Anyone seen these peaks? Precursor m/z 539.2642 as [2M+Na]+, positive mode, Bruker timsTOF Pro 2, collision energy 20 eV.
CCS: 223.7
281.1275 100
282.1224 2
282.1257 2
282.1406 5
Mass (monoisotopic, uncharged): 258.1368
What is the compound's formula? C15H18N2O2
